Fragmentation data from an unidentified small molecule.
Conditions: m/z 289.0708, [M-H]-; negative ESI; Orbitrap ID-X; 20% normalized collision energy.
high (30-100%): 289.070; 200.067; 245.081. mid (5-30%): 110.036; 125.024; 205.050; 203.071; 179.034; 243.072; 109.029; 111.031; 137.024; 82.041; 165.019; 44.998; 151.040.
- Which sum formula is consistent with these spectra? C15H14O6
- What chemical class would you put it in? Phenylpropanoids and polyketides > Flavonoids > Flavans
- Annotation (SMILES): Oc1cc(O)c2c(c1)OC(c1ccc(O)c(O)c1)C(O)C2
- Name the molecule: (+)-catechin
- Reported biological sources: Camellia sinensis, Vitis vinifera and 508 more
